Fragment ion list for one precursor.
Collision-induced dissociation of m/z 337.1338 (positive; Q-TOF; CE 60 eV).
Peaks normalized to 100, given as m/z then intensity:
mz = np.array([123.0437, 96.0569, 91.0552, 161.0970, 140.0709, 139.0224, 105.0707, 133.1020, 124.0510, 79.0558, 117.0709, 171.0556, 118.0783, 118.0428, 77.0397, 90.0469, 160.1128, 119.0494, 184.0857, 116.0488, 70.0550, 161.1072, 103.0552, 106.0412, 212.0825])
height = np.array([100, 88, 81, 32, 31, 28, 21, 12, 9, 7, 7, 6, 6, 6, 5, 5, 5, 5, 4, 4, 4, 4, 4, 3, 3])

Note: [M+H]+ assumed; M = 337.1338 - 1.0073 = 336.1265 Da.
Candidates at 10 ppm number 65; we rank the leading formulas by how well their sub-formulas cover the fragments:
C13H14F2N8O +2.0 ppm, 99%
C15H20N4O3S +2.7 ppm, 99%
C17H18F2N2O3 -6.0 ppm, 99%
No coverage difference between C15H20N4O3S and C13H14F2N8O was observed; formula = C15H20N4O3S (+2.7 ppm, RDBE 8).
Fragment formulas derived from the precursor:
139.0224 C7H7OS+, loss of C8H14N4O2
133.1020 C10H13+, loss of C5H8N4O3S
124.0510 C5H6N3O+, loss of C10H15NO2S
96.0569 C4H6N3+, loss of C11H15NO3S
91.0552 C7H7+, loss of C8H14N4O3S; benzyl/tropylium
Possible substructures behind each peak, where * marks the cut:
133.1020 *c1ccc(CC(C)C)cc1
124.0510 *c1c(C(N)=O)n[nH]c1C
96.0569 *Nc1c(*)n[nH]c1C
91.0552 *Cc1ccc(*)cc1
Spectrum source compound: c1(CC(C)C)ccc(S(=O)(=O)Nc2c(C(N)=O)n[nH]c2C)cc1, C15H20N4O3S.
